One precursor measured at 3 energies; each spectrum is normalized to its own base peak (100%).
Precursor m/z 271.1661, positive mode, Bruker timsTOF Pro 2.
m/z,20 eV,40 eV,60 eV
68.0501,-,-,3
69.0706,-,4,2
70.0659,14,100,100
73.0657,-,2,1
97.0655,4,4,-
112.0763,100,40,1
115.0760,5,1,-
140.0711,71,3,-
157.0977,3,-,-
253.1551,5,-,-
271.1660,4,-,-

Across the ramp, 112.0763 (C6H10NO+) is the base peak at the low end and 70.0659 (C4H8N+) at the high end.
Q: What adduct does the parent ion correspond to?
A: [M+H]+
Q: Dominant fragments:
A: 140.0711 C7H10NO2+, 112.0763 C6H10NO+, 70.0659 C4H8N+
Q: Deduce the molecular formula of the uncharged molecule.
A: C13H22N2O4
Q: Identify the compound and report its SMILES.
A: O=C(C)N1CCCC1C(=O)NC(C)(C)CCC(=O)O
Q: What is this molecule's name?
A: 4-[(1-acetylpyrrolidin-2-yl)formamido]-4-methylpentanoic acid
